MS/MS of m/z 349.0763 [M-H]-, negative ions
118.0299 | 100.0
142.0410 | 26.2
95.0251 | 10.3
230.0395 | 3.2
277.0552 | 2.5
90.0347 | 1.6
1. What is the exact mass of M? 350.0837
2. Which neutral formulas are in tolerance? C18H14N4O2S (-0.5 ppm), C9H21F2N4O2PS2 (+6.9 ppm), C17H16ClF5 (-7.1 ppm), C11H23ClO8S (+9.6 ppm); 113 CHNOPSFCl formulas within 10 ppm
3. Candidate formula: C18H14N4O2S
4. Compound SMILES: CC(Oc1ccc(C#N)cc1)C(=O)Nc1nc(-c2ccccc2)ns1
5. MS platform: Bruker timsTOF Pro 2
6. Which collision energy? 40 eV
7. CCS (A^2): 188.5
